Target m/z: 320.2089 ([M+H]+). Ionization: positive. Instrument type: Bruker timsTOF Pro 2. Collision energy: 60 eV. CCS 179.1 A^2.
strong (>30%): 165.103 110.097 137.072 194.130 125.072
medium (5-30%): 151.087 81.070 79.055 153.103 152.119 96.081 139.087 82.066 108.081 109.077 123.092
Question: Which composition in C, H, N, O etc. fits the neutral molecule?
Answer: C16H25N5O2
Question: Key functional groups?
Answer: tertiary amine; piperidine
Question: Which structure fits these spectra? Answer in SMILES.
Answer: CC1C(c2nnc(C)o2)CCCN1Cc1nc(CC(C)C)no1
